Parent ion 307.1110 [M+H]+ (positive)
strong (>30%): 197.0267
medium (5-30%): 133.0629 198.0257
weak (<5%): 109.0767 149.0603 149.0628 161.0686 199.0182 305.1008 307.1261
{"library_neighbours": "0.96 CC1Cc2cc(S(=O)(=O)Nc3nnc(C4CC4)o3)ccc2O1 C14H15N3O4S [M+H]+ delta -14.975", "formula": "C15H18N2O3S", "precursor_ion": "C15H19N2O3S+", "fragments": "198.0257 C11H6N2S+; 197.0267 C9H9O3S+; 133.0629 C9H9O+; 109.0767 C6H9N2+", "rdbe": "8", "smiles": "CC1(C#N)CCN(S(=O)(=O)c2ccc3c(c2)CCCO3)C1", "instrument": "Bruker timsTOF Pro 2", "collision_energy": "20 eV", "ccs": "166.1"}
